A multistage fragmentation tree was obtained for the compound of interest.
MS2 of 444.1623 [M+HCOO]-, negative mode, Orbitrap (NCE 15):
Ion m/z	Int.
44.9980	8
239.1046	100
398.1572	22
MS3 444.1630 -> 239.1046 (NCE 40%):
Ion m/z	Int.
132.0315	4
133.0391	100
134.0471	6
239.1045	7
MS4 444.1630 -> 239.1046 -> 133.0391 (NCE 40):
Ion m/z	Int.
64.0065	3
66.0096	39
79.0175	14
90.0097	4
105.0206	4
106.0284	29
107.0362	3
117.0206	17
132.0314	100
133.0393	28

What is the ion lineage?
C19H22N7O6- -(C7H11NO6)-> C12H11N6- -(C7H8N)-> C5H3N5-
Formula	C18H21N7O4
Smiles	CNC(=O)C1OC(n2cnc3c(NCc4ccc(N)cc4)ncnc32)C(O)C1O
Name	Ab-meca
